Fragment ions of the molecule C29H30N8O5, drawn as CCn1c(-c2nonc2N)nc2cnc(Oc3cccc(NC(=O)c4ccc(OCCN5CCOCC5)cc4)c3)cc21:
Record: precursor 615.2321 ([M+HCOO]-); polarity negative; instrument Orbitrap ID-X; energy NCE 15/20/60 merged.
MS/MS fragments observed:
353.1030/30, 368.0778/70, 378.0983/44, 384.0728/28, 396.1092/413, 412.1042/181, 511.2089/45, 569.2249/1000.
